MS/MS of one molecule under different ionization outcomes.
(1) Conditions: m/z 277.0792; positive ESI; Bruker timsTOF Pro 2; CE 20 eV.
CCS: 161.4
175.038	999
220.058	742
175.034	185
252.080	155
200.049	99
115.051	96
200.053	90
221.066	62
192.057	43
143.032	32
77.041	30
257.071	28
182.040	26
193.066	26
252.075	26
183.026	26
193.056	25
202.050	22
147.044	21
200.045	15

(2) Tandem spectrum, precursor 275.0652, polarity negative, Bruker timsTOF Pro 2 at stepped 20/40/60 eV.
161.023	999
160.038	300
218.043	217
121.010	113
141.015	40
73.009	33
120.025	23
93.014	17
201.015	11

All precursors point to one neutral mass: 276.0719 from 277.0792 as [M+H]+, 276.0725 from 275.0652 as [M-H]-.
1. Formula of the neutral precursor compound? C11H11F3N2O3
2. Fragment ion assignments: from the [M-H]- precursor, 218.043 C9H7F3NO2-; 161.023 C7H4F3O-; 141.015 C7H3F2O-; 121.010 C7H2FO-
3. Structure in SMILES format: CNC(=O)NC(=O)COc1cccc(C(F)(F)F)c1
